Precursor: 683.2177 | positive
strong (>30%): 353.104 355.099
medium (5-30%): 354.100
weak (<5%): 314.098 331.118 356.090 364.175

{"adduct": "[2M+Na]+", "formula": "C18H19ClN2O2", "instrument": "Bruker timsTOF Pro 2", "collision_energy": "40 eV", "ccs": "265.1"}
